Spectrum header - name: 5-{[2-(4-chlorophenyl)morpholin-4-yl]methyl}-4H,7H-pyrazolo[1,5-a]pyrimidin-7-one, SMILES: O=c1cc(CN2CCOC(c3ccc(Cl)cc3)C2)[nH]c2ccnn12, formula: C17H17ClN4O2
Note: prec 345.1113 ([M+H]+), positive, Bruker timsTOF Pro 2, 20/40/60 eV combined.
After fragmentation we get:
above 30% of base peak: 191.0936 345.1118
5-30%: 120.0564 123.0560 130.0656 131.0727 148.0546 166.0430 197.0612
below 5%: 147.0678 163.0984 262.0642
